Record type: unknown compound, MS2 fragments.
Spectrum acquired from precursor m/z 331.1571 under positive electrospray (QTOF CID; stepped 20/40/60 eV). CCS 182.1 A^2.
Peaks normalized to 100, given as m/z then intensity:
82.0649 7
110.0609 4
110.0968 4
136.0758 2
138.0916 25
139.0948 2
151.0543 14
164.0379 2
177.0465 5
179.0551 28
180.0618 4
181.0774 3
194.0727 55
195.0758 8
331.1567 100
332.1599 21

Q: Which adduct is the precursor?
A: [M+H]+
Q: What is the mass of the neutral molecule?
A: 330.1492
Q: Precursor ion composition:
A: C17H20FN4O2+
Q: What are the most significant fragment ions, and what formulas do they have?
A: 194.0727 C9H9FN3O+, 177.0465 C9H6FN2O+, 138.0916 C8H12NO+, 110.0968 C7H12N+, 82.0649 C5H8N+
Q: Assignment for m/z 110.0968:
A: C7H12N+
Q: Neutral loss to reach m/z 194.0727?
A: C8H11NO
Q: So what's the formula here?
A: C17H19FN4O2
Q: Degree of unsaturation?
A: 10
Q: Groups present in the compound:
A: lactam; methoxy; aniline nitrogen; benzene ring; piperidine; pyrimidine; aryl fluoride
Q: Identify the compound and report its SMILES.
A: COc1ccc2c(NC3CC(=O)N4CCCCC34)ncnc2c1F
Q: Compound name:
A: 1-[(8-fluoro-7-methoxyquinazolin-4-yl)amino]-octahydroindolizin-3-one
